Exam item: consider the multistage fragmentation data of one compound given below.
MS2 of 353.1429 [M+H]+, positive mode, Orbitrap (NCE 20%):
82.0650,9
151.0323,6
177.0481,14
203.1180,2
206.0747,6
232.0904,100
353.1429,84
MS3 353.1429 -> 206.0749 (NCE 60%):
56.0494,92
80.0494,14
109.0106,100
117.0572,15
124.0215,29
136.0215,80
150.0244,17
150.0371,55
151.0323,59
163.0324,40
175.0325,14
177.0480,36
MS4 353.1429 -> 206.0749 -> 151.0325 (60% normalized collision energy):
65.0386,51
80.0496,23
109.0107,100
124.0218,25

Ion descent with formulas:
C19H21N4OS+ -(C9H9NO)-> C10H12N3S+ -(C3H5N)-> C7H7N2S+
1. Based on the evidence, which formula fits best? C19H20N4OS
2. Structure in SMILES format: O=C(CN1CCN(c2nc3ccccc3s2)CC1)Nc1ccccc1
